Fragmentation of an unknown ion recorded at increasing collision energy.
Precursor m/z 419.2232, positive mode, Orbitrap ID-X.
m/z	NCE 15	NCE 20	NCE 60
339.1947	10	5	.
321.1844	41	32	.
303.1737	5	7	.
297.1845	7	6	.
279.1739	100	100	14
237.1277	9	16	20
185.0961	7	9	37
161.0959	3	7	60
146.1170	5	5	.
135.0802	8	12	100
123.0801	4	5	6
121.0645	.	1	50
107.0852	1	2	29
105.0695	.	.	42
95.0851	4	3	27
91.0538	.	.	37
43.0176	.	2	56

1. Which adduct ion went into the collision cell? [M+H]+
2. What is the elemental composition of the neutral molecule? C24H31FO5
3. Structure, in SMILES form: CC(=O)OC1(C(C)=O)CCC2C3CC(C)C4=CC(=O)C=CC4(C)C3(F)C(O)CC21C
4. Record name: Fluorometholone acetate
